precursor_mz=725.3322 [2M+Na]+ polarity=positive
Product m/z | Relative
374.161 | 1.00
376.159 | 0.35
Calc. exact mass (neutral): 351.1714
Formula: C18H26ClN3O2
Formula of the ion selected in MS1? C36H52Cl2N6NaO4+
MS2 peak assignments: 374.161 C18H26ClN3NaO2+
Which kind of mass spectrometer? Bruker timsTOF Pro 2
CE: 20 eV
Collision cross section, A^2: 276.8
